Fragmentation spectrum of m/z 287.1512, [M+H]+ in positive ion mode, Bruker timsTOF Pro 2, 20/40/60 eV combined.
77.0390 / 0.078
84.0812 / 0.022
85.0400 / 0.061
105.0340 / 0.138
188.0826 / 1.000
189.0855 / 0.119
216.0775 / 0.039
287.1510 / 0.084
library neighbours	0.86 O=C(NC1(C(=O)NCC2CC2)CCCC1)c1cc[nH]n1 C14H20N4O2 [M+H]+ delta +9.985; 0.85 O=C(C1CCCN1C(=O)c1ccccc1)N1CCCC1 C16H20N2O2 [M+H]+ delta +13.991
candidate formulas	C10H21F3N4S (+0.1 ppm), C12H19FN4O3 (-0.7 ppm), C15H18N4O2 (+3.3 ppm), C10H16F2N8 (-9.3 ppm); 22 CHNOPSFCl formulas within 10 ppm
formula	C15H18N4O2
precursor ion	C15H19N4O2+
fragments	216.0775 C11H10N3O2+; 188.0826 C10H10N3O+; 85.0400 C3H5N2O+; 77.0390 C6H5+
diagnostic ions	77.0390 = phenyl
groups	amide, benzene ring, pyrrolidine
smiles	CN(CC(=O)N1CCCC1)c1noc(-c2ccccc2)n1
